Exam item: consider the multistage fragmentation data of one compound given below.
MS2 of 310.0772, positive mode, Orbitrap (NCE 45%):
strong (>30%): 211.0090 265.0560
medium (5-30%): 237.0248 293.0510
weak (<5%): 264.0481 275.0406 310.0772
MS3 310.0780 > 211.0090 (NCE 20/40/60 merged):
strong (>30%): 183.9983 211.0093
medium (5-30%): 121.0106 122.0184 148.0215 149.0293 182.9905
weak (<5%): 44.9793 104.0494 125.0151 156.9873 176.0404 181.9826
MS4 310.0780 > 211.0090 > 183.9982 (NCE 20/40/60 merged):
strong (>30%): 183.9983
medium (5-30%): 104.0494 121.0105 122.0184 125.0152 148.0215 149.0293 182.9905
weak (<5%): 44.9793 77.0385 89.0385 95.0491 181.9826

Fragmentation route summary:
C14H17ClN3OS+ -(C5H9NO)-> C9H8ClN2S+ -(CHN)-> C8H7ClNS+
{"adduct": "[M+H]+", "formula": "C14H16ClN3OS", "smiles": "Cc1cc(Cl)cc2sc(N3CCC(C(N)=O)CC3)nc12", "name": "1-(6-Chloro-4-methyl-1,3-benzothiazol-2-yl)piperidine-4-carboxamide"}
